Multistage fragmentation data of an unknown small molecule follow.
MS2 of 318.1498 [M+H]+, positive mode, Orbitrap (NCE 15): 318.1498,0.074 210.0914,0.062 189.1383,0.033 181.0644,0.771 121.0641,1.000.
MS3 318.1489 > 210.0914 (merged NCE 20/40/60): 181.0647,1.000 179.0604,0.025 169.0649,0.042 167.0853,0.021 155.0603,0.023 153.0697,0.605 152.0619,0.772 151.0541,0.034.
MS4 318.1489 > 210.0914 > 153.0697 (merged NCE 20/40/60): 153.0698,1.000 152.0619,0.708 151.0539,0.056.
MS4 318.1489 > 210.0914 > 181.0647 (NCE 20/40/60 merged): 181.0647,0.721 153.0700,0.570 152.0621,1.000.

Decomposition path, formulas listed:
C21H20NO2+ -(C7H8O)-> C14H12NO+ -(C2H3NO)-> C12H9+
C21H20NO2+ -(C7H8O)-> C14H12NO+ -(CH3N)-> C13H9O+
Chemical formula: C21H19NO2
Any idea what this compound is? N-(4-methoxybenzyl)[1,1'-biphenyl]-2-carboxamide
Elucidated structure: COc1ccc(CNC(=O)c2ccccc2-c2ccccc2)cc1
